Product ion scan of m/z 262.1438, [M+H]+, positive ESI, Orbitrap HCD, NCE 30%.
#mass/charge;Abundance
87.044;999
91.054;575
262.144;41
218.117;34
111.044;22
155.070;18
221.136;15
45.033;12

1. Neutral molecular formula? C15H19NO3
2. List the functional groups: amide; benzene ring
3. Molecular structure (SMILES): CC1(C2(C(=O)NCc3ccccc3)CC2)OCCO1
